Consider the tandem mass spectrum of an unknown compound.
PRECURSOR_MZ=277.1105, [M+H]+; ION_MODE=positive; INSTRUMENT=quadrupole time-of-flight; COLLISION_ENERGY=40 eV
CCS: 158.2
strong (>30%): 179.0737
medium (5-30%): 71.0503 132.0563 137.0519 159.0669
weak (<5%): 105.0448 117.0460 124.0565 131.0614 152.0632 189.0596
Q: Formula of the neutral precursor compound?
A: C13H13FN4O2
Q: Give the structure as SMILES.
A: O=C(Nc1cccc(F)c1-c1nc[nH]n1)C1CCCO1
